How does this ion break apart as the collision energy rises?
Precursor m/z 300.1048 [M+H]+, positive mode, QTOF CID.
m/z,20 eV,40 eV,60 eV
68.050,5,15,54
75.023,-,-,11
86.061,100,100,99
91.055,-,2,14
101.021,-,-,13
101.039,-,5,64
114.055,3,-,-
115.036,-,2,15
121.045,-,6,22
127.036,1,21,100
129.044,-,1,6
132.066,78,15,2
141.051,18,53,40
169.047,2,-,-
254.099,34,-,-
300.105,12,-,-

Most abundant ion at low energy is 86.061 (C4H8NO+); at high energy it is 127.036 (C7H5F2+).
Interpreted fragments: 254.099 C13H14F2NO2+, 141.051 C8H7F2+, 132.066 C5H10NO3+, 127.036 C7H5F2+, 121.045 C8H6F+, 115.036 C6H5F2+, 101.039 C8H5+, 86.061 C4H8NO+. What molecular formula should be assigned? C14H15F2NO4. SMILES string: O=C(O)C1CC(O)CN1C(=O)CCc1ccc(F)c(F)c1.
